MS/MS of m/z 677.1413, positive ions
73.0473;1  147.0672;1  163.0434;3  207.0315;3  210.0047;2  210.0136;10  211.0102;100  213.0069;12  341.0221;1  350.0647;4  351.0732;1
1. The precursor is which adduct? [2M+Na]+
2. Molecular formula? C15H18FNO2S2
3. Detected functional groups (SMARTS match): methoxy, benzene ring, thiazole, aryl fluoride
4. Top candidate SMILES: COc1ccc(F)cc1CS(=O)Cc1csc(C(C)C)n1
5. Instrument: Bruker timsTOF Pro 2
6. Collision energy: 60 eV
7. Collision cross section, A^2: 239.7
